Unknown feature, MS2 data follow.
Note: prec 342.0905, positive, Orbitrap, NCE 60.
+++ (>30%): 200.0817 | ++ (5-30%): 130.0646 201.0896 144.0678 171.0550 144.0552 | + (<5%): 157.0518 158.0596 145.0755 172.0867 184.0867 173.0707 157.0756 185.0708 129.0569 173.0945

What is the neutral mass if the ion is [M+H]+? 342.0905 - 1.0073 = 341.0832 Da.
Mass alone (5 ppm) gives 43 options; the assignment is C17H15N3O3S, error -0.6 ppm, RDBE 12.
Top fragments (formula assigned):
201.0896 C11H11N3O+, loss of C6H5O2S
200.0817 C11H10N3O+, loss of C6H6O2S
184.0867 C11H10N3+, loss of C6H6O3S
172.0867 C10H10N3+, loss of C7H6O3S
171.0550 C10H7N2O+, loss of C7H9NO2S
145.0755 C9H9N2+, loss of C8H7NO3S
144.0678 C9H8N2+, loss of C8H8NO3S
Each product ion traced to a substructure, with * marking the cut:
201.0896 *Nc1ccccc1-c1ccc(=O)n(C)n1
200.0817 *Nc1ccccc1-c1ccc(=O)n(C)n1
171.0550 *c1ccccc1-c1ccc(=O)n(*)n1
Compound: n1c(-c2ccccc2NS(=O)(=O)c2ccccc2)ccc(=O)n1C; Formula: C17H15N3O3S
